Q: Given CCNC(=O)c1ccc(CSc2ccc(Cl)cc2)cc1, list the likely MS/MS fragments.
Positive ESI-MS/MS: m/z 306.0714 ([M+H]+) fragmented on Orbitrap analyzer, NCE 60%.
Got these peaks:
#mass/charge | Abundance | ion
44.0129 | 5 | CH2NO+
66.0461 | 7 | 
72.0440 | 5 | C3H6NO+
90.0460 | 27 | C7H6+
91.0539 | 4 | C7H7+
92.0617 | 6 | C7H8+
118.0410 | 100 | 
122.0359 | 3 | 
163.0990 | 20 | C10H13NO+
